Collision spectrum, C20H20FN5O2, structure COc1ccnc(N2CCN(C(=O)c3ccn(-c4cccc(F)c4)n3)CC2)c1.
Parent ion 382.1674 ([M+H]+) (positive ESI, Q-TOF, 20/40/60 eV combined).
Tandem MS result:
ions = [(134.0405, 16), (151.0870, 11, "C8H11N2O+"), (188.0622, 19, "C10H7FN3+"), (189.0469, 100, "C10H6FN2O+"), (232.0885, 14, "C12H11FN3O+"), (382.1683, 84, "C20H21FN5O2+")]
Collision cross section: 188.6
